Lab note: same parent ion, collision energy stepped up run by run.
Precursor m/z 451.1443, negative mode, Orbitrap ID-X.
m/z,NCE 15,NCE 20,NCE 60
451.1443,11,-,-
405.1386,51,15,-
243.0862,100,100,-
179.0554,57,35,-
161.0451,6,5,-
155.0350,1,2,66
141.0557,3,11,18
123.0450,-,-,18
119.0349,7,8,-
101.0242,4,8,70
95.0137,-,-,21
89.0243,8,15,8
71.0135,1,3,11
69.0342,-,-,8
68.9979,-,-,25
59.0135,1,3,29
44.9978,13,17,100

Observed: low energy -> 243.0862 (C11H15O6-) base peak; high energy -> 44.9978 (CHO2-) base peak.
ADDUCT: [M+HCOO]-
FORMULA: C17H26O11
CLASS: Carbohydrates and carbohydrate conjugates
NAME: Morroniside
SMILES: COC(=O)C1=COC(OC2OC(CO)C(O)C(O)C2O)C2C(C)OC(O)CC12
REPORTED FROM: Lonicera tatarica, Lonicera japonica and others
